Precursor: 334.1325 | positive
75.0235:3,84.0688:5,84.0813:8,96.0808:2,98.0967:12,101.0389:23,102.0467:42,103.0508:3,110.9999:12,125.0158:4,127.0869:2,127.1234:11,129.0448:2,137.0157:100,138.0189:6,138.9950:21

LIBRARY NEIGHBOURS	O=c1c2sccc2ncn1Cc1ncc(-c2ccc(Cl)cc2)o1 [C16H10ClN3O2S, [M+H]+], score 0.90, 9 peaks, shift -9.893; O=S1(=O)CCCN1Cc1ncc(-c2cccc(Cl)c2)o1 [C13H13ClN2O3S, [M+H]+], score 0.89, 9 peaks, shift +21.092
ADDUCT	[M+H]+
CANDIDATE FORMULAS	C17H20ClN3O2 (+2.5 ppm), C11H21F2NO8 (+5.1 ppm), C11H20F4N3O2P (+6.9 ppm), C18H15N5O2 (+8.0 ppm); 59 CHNOPSFCl formulas within 10 ppm
FORMULA	C17H20ClN3O2
PRECURSOR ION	C17H21ClN3O2+
FRAGMENTS	127.1234 C7H15N2+; 110.9999 C6H4Cl+; 98.0967 C6H12N+; 84.0813 C5H10N+; 84.0688 C4H8N2+
RDBE	9
GROUPS	lactam; tertiary amine; benzene ring; piperazine; aryl chloride
SMILES	c1ccc(-c2cnc(CN3CCNC(=O)C3C(C)C)o2)cc1Cl
INSTRUMENT	Bruker timsTOF Pro 2
COLLISION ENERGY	60 eV
CCS	186.1
